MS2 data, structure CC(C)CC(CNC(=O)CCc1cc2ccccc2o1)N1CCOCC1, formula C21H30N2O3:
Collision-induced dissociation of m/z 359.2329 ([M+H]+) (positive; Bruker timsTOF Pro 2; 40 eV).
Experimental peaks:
MZ	Height	label
131.049	100	C9H7O+
100.113	27	C6H14N+
83.086	16	C6H11+
173.060	14	C11H9O2+
272.165	11	C17H22NO2+
190.087	7	C11H12NO2+
170.154	4	C10H20NO+
202.087	4	C12H12NO2+
145.065	4	C10H9O+
100.076	3	C5H10NO+
88.076	2	C4H10NO+
Collision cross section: 178.7
